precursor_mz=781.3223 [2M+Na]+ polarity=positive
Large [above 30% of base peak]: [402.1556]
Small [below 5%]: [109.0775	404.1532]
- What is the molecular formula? C19H26ClN3O3
- Formula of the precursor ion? C38H52Cl2N6NaO6+
- Major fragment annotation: 402.1556 C19H26ClN3NaO3+
- Structure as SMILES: COc1cc(Cl)ccc1C(=O)N1CCC(C(=O)N2CCN(C)CC2)CC1
- State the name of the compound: 1-[1-(4-chloro-2-methoxybenzoyl)piperidine-4-carbonyl]-4-methylpiperazine
- Which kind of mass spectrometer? Bruker timsTOF Pro 2
- Collision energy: 60 eV
- CCS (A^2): 272.0
